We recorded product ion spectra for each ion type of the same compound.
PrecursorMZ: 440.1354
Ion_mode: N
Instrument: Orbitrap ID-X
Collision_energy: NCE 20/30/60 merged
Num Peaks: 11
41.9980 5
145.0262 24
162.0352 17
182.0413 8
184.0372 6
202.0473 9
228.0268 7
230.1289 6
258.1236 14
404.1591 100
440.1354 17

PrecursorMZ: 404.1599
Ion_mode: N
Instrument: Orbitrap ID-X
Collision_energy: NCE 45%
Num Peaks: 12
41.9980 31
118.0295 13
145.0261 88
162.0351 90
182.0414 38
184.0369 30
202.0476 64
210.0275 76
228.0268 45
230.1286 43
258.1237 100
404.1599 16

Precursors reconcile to 405.1660 from 440.1354 as [M+Cl]-, 405.1672 from 404.1599 as [M-H]-.
Formula	C21H22F3N3O2
Fragments	from the [M+Cl]- precursor, 404.1591 C21H21F3N3O2-, 230.1289 C13H16N3O-, 184.0372 C9H5F3N-, 41.9980 CNO-
Smiles	C1C(NC(=O)CNC(=O)c2cccc(C(F)(F)F)c2)CCN1Cc1ccccc1
